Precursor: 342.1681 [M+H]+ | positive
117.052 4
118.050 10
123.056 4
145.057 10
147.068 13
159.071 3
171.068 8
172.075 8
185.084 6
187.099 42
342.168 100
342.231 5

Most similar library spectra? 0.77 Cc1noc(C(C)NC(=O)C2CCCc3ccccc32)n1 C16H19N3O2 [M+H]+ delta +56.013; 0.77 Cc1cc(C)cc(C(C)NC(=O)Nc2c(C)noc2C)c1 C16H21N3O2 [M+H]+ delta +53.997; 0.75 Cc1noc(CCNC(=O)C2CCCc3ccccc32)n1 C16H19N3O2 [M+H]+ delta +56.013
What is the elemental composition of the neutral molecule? C16H19N7O2
The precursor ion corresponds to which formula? C16H20N7O2+
Which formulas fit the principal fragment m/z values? 187.099 C10H11N4+; 171.068 C9H7N4+; 147.068 C7H7N4+
Can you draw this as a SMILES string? c1(NC2CCN(c3cc(=O)n(C)c(=O)n3C)C2)cccc2nncn12
Instrument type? Bruker timsTOF Pro 2
Energy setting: stepped 20/40/60 eV
CCS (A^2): 181.6
